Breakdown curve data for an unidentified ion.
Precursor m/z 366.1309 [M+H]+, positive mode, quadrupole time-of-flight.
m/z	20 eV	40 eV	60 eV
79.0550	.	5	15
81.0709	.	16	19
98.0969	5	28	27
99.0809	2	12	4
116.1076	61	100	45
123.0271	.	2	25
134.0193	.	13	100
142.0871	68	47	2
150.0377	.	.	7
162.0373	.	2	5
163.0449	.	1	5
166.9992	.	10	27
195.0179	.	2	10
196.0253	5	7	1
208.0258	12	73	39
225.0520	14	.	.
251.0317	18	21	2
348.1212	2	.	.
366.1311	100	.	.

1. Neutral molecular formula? C17H23N3O2S2
2. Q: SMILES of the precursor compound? Cc1nc(-c2ccc(CCNC(=O)N3CCC(CO)CC3)s2)cs1
